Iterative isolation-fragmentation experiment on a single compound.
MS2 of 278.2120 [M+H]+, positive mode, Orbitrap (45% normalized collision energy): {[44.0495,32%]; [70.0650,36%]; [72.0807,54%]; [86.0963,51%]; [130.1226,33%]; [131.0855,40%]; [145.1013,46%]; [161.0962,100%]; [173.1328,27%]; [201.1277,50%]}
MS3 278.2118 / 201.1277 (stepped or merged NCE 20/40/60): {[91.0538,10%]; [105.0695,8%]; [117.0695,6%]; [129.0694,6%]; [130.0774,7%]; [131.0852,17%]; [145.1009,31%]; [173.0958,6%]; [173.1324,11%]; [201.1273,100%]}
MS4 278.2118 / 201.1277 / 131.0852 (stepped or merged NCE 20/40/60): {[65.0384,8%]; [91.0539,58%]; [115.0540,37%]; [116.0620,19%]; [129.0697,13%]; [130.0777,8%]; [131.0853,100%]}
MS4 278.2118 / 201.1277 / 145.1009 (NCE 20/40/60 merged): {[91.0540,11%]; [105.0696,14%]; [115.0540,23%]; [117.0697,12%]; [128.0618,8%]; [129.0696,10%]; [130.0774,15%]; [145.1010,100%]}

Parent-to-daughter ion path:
C17H28NO2+, minus C3H11NO gives C14H17O+, minus C4H6O gives C10H11+
C17H28NO2+, minus C3H11NO gives C14H17O+, minus C3H4O gives C11H13+
So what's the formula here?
C17H27NO2
Elucidated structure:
Cc1ccc(OCC(O)C(C)NC(C)C)c2c1CCC2
What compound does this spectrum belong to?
Zenidolol
